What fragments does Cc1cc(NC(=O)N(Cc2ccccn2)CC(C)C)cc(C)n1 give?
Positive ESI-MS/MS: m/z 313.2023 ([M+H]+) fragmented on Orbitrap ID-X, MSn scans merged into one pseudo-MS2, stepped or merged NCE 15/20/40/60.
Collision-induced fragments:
Strong (above 30% of base peak): [149.0711 165.1388]
Medium (5-30%): [53.0386 57.0699 65.0385 80.0495 92.0495 109.0761 110.0601]
Weak (below 5%): [86.0965 148.0632]
